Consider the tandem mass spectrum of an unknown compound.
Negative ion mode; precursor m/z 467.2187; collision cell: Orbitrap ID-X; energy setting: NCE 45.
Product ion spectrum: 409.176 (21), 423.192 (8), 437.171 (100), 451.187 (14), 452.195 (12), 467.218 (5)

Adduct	[M-H]-
Precursor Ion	C27H27N6O2-
Formula	C27H28N6O2
Smiles	c1(-c2ccc(OC)c(OC)c2)nc2ccc(-c3nc4ccc(N5CCN(C)CC5)cc4[nH]3)cc2[nH]1
